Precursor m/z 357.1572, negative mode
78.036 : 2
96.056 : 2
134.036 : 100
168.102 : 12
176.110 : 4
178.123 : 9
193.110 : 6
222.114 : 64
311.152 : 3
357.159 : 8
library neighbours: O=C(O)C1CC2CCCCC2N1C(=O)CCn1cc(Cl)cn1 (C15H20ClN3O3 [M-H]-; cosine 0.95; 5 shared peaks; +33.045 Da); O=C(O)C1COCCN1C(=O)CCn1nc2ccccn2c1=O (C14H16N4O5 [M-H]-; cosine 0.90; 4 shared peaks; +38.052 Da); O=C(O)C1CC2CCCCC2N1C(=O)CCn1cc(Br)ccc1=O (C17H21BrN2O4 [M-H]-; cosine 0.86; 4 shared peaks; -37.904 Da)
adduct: [M+HCOO]-
neutral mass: 312.1586
formula: C17H20N4O2
precursor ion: C18H21N4O4-
fragments: 193.110 C9H13N4O-; 178.123 C11H16NO-; 176.110 C11H14NO-; 134.036 C6H4N3O-
smiles: Cc1cc(NC(=O)C2CCCN2C(=O)Cc2ccccc2)[nH]n1
instrument: Bruker timsTOF Pro 2
collision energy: stepped 20/40/60 eV
ccs: 187.7
